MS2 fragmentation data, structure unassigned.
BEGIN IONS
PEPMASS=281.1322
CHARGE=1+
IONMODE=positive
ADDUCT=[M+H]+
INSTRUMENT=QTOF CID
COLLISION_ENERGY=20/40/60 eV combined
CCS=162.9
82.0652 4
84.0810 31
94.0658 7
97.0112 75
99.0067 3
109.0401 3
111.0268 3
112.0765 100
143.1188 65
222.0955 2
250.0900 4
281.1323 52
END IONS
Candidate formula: C14H20N2O2S. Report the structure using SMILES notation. CNC(=O)C1CCN(C(=O)CCc2cccs2)CC1.
